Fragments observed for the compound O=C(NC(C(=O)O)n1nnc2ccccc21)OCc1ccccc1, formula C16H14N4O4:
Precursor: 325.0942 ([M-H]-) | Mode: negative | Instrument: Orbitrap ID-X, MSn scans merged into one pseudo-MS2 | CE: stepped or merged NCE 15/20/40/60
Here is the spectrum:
mz=41.9983 intensity=53 assignment=CNO-
mz=50.0035 intensity=10
mz=90.0349 intensity=16
mz=100.0040 intensity=2 assignment=C3H2NO3-
mz=107.0502 intensity=14 assignment=C7H7O-
mz=118.0411 intensity=100 assignment=C6H4N3-
mz=134.0612 intensity=7 assignment=C8H8NO-
mz=135.0451 intensity=3 assignment=C8H7O2-
mz=173.0465 intensity=25 assignment=C8H5N4O-
mz=206.0455 intensity=47 assignment=C10H8NO4-
mz=217.0360 intensity=5 assignment=C9H5N4O3-
